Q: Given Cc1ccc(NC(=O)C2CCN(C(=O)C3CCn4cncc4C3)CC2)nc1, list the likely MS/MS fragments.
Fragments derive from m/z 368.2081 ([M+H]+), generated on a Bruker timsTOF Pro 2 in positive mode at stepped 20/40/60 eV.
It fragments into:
strong (30-100%)	368.208,260.139
medium (5-30%)	149.071,109.077 [C6H9N2+],121.075,140.071 [C7H10NO2+],113.081
weak (0-5%)	192.116 [C10H14N3O+],112.078 [C6H10NO+],104.052 [C7H6N+],92.051 [C6H6N+],190.126 [C12H16NO+]
